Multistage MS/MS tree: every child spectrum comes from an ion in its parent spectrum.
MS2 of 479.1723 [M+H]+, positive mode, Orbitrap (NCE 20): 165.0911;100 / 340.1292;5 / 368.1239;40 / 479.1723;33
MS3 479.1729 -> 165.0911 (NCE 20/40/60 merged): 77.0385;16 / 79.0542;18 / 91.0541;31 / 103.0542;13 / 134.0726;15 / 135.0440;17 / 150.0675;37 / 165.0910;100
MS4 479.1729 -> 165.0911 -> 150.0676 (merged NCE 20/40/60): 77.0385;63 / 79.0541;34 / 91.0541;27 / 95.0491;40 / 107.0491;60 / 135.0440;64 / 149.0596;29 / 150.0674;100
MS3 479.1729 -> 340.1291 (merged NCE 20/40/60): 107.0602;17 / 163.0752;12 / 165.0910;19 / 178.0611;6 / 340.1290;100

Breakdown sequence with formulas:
C25H24FN4O5+ -(C15H11FN4O3)-> C10H13O2+ -(CH3)-> C9H10O2+
C25H24FN4O5+ -(C7H6FNO)-> C18H18N3O4+
formula	C25H23FN4O5
smiles	COc1ccc(CCn2c(=O)c3ncccc3n(CC(=O)Nc3ccc(F)cc3)c2=O)cc1OC
